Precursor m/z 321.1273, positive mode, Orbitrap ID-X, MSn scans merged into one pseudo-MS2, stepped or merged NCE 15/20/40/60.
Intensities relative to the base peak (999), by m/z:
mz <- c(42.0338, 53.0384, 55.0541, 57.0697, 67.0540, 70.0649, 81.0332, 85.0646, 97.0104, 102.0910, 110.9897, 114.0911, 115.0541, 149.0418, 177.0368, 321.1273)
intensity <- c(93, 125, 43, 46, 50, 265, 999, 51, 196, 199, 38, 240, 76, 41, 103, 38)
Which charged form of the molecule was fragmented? [M+H]+
What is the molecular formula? C16H20N2O3S
Putative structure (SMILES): C1COCCC1N(Cc1ccco1)C(=O)NCc1cccs1
